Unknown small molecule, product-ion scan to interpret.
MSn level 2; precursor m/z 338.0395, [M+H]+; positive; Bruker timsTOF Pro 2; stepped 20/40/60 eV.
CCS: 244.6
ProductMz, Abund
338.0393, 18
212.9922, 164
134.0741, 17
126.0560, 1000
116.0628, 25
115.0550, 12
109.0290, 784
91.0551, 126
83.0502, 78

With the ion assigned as [M+H]+, the free molecule has mass 338.0395 - 1.0073 = 337.0322.
The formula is C15H16BrNO3 (+2.6 ppm, RDBE 8).
MS2 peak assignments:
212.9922 C9H10BrO+, loss of C6H7NO2
126.0560 C6H8NO2+, loss of C9H9BrO
109.0290 C6H5O2+, loss of C9H12BrNO
83.0502 C5H7O+, loss of C10H10BrNO2
Putative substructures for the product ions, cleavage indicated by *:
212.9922 *C(C)(CO)c1cccc(Br)c1
126.0560 *NC(=O)c1ccc(C)o1
109.0290 *C(=O)c1ccc(C)o1
83.0502 *c1ccc(C)o1
Output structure CC(CO)(NC(=O)c1ccc(C)o1)c1cccc(Br)c1, formula C15H16BrNO3.
